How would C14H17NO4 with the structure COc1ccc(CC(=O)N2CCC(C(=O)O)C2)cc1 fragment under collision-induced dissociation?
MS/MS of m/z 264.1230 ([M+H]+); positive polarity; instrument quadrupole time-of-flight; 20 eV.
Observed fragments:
98.060 20
116.071 100
121.066 63
246.114 4
264.124 86
